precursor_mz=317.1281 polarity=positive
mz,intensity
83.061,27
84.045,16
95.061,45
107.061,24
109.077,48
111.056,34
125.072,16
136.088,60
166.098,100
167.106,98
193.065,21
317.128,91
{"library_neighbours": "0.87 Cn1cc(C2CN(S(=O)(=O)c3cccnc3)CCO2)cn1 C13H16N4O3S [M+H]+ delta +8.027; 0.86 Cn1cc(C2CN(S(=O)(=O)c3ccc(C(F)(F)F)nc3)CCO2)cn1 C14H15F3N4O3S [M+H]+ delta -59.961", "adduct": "[M+H]+", "neutral_mass": "316.1205", "formula": "C12H20N4O4S", "fragments": "193.065 C6H13N2O3S+, 166.098 C8H12N3O+, 136.088 C7H10N3+, 111.056 C5H7N2O+, 109.077 C6H9N2+, 107.061 C6H7N2+, 95.061 C5H7N2+, 83.061 C4H7N2+", "rdbe": "5", "smiles": "Cn1cc(C2CN(S(=O)(=O)N3CCOCC3)CCO2)cn1", "instrument": "Bruker timsTOF Pro 2", "collision_energy": "stepped 20/40/60 eV", "ccs": "170.0"}
